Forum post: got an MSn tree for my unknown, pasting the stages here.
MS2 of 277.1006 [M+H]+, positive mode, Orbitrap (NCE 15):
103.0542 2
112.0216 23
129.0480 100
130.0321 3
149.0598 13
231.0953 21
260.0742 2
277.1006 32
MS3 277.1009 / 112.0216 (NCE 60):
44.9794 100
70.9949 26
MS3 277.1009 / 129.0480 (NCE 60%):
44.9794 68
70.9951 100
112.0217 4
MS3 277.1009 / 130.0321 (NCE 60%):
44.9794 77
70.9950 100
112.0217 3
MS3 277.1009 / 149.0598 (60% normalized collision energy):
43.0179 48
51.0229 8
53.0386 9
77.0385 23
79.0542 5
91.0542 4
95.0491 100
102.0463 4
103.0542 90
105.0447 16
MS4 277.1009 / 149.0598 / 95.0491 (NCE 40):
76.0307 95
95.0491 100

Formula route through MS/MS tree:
C14H17N2O2S+, minus C9H11NO2 gives C5H6NS+
C14H17N2O2S+, minus C9H8O2 gives C5H9N2S+
C14H17N2O2S+, minus C5H8N2S gives C9H9O2+, minus C3H2O gives C6H7O+
1. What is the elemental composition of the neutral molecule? C14H16N2O2S
2. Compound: 2-{[(2-methyl-1,3-thiazol-4-yl)methyl]amino}-2-phenylpropanoic acid
3. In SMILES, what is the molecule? Cc1nc(CNC(C)(C(=O)O)c2ccccc2)cs1
